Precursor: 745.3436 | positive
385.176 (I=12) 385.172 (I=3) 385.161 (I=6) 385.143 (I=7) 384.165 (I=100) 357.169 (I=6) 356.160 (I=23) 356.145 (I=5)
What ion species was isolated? [2M+Na]+
Neutral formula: C18H19N9
Label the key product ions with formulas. 384.165 C18H19N9Na+
What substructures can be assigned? pyridine, pyrazole
Q: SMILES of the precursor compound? c1ccnc(-n2ncc3c2CC(C)(C)CN(c2nccn4nnnc24)C3)c1
Which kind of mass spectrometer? Bruker timsTOF Pro 2
Which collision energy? 40 eV
CCS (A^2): 258.3
